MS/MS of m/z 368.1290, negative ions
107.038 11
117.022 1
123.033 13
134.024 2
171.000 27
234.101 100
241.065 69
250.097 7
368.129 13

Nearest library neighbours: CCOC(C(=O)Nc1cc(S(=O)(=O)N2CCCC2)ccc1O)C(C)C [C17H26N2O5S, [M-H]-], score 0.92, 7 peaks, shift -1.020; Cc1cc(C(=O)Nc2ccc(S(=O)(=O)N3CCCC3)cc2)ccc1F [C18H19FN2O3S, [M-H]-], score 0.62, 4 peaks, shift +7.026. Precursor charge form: [M-H]-. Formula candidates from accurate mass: C16H23N3O5S (+1.2 ppm), C13H21F6NO4 (-3.3 ppm), C22H16FN5 (-7.3 ppm), C10H23ClF3N5O4 (-7.6 ppm); 87 CHNOPSFCl formulas within 10 ppm. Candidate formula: C16H23N3O5S. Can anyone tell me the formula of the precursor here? C16H22N3O5S-. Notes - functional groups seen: amide, phenol, tertiary amine, sulfonamide, benzene ring, morpholine, pyrrolidine. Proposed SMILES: CN1CCOC(C(=O)Nc2cc(S(=O)(=O)N3CCCC3)ccc2O)C1. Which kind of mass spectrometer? Bruker timsTOF Pro 2. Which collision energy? 40 eV. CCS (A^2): 192.9.
